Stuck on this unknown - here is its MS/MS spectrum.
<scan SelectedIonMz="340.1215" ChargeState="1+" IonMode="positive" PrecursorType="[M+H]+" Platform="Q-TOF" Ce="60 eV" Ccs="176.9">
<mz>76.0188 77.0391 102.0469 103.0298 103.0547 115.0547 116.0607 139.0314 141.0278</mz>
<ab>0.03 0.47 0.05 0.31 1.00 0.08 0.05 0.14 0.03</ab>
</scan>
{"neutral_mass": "339.1138", "precursor_ion": "C19H19ClN3O+", "fragments": "139.0314 C8H8Cl+; 103.0547 C8H7+; 103.0298 C6H3N2+; 102.0469 C8H6+; 77.0391 C6H5+", "diagnostic_ions": "77.0391 = phenyl", "formula": "C19H18ClN3O", "rdbe": "12", "groups": "amide; nitrile; benzene ring; pyridine; aryl chloride", "smiles": "c1cc(C#N)cnc1C(=O)N(CCc1ccc(Cl)cc1)CC1CC1"}
